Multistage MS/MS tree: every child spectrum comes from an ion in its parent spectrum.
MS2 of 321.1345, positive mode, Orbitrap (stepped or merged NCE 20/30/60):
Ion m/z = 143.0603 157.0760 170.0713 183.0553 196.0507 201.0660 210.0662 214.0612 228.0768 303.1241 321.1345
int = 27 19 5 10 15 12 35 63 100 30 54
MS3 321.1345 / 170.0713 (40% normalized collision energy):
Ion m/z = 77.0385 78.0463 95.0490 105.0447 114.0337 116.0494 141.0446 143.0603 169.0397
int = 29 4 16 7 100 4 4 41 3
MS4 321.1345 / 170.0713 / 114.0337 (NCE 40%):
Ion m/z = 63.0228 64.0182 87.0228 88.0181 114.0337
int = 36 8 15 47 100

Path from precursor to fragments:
C18H17N4O2+, minus C8H9NO2 gives C10H8N3+, minus C2H4N2 gives C8H4N+
{"adduct": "[M+H]+", "formula": "C18H16N4O2", "smiles": "c1(NC(=O)c2nc[nH]c2C(=O)Nc2ccc(C)cc2)ccccc1"}
